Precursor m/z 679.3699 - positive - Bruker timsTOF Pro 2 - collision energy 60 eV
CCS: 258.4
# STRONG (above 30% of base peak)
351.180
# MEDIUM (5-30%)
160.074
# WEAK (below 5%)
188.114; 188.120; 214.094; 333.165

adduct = [2M+Na]+
formula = C18H24N4O2
fragments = 351.180 C18H24N4NaO2+; 160.074 C8H11NNaO+
smiles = O=C(NCc1ccn(C2CCCC2)n1)NC(CO)c1ccccc1
